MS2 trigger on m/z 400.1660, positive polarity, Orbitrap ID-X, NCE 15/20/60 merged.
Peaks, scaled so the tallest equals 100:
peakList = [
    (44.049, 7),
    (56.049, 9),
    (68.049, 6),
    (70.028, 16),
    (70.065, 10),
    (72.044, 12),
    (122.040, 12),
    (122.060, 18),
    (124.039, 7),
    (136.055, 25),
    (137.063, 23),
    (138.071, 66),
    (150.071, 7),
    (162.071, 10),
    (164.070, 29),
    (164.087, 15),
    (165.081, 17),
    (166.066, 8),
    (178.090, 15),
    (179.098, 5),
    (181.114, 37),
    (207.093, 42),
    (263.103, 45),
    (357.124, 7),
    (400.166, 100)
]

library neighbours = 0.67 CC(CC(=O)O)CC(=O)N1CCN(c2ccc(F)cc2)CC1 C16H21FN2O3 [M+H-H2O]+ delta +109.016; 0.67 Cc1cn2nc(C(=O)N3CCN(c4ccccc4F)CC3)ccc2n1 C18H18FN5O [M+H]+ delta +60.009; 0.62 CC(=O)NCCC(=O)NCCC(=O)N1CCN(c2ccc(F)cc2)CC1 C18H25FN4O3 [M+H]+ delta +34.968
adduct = [M+H]+
candidate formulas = C24H21N3O3 (+1.1 ppm), C21H22FN3O4 (-1.8 ppm), C15H31FN3O2PS2 (+2.0 ppm), C14H19F2N9O3 (+2.1 ppm), C18H23F2N3O5 (-4.6 ppm); 57 CHNOPSFCl formulas within 5 ppm
formula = C21H22FN3O4
smiles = CC1(C)Oc2ccc(NC(=O)C(=O)N3CCN(c4ccc(F)cc4)CC3)cc2O1
